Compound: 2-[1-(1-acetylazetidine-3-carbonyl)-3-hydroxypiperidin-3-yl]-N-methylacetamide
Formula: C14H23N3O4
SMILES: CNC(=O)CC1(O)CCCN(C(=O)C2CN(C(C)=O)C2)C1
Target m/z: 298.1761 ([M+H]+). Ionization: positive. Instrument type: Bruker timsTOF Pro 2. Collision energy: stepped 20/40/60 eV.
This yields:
96.0810:88[C6H10N+] 136.0763:21[C8H10NO+] 138.0923:24[C8H12NO+] 155.1186:56[C8H15N2O+] 167.1180:30[C9H15N2O+] 185.1292:100[C9H17N2O2+] 280.1669:20[C14H22N3O3+] 298.1760:87[C14H24N3O4+]
